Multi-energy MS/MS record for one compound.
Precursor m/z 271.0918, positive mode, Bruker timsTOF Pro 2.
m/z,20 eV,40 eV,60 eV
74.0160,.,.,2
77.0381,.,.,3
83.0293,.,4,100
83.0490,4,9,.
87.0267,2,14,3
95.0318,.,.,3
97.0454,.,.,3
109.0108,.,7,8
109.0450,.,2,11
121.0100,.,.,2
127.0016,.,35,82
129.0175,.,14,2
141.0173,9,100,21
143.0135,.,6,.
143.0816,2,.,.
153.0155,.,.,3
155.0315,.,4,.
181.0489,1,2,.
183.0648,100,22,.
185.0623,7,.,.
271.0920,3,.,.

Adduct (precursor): [M+H]+
Annotated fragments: 183.0648 C10H12FS+, 141.0173 C7H6FS+, 129.0175 C6H6FS+, 127.0016 C6H4FS+, 109.0450 C7H6F+, 87.0267 C4H7S+
Predicted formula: C12H15FN2O2S
Structure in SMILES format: CC(C)C(Sc1ccccc1F)C(=O)NC(N)=O
